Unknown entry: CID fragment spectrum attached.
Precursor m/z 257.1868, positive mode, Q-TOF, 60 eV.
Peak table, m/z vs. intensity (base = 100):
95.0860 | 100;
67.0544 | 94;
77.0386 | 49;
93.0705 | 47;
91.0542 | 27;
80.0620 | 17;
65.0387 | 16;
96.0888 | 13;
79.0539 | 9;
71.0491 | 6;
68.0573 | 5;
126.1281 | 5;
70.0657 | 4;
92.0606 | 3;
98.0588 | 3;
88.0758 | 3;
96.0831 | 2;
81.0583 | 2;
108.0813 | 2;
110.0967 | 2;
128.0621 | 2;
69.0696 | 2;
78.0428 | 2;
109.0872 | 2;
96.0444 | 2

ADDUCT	[M+H]+
FRAGMENTS	126.1281 C8H16N+; 95.0860 C7H11+; 93.0705 C7H9+; 80.0620 C6H8+; 79.0539 C6H7+; 71.0491 C4H7O+; 67.0544 C5H7+; 65.0387 C5H5+
FORMULA	C13H24N2O3
SMILES	CN(CC1CCCCC1O)C(=O)NC1CCOC1
